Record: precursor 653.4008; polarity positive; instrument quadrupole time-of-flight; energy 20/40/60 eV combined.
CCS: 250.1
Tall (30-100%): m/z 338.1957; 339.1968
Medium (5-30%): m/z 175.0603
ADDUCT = [2M+Na]+
NEUTRAL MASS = 315.2059
FORMULA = C17H25N5O
FRAGMENTS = 338.1957 C17H25N5NaO+
SMILES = Cc1ccccc1C(C)(C)CNC(=O)NC(C)c1nncn1C
